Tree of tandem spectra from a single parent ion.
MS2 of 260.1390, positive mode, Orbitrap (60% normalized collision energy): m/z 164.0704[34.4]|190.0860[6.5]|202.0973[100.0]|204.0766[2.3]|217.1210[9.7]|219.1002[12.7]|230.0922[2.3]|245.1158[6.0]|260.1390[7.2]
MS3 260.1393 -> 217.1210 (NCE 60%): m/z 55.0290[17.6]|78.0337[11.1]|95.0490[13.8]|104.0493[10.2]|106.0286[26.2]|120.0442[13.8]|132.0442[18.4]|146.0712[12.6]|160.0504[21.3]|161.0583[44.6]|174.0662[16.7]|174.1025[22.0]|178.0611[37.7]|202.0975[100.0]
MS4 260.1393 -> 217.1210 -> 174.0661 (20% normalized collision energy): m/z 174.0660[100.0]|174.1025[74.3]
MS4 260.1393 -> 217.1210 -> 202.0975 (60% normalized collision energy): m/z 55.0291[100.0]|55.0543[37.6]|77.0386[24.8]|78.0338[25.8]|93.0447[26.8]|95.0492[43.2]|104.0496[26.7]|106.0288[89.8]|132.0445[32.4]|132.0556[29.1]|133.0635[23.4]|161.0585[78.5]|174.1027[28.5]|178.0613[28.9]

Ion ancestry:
C14H18N3O2+ -(C2H3O)-> C12H15N3O+ -(C3H7)-> C9H8N3O+
C14H18N3O2+ -(C2H3O)-> C12H15N3O+ -(CH3)-> C11H12N3O+
Which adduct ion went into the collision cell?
[M+H]+
Formula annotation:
C14H17N3O2
Structure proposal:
COc1cc(OC)cc(-c2nnc3n2CCCC3)c1
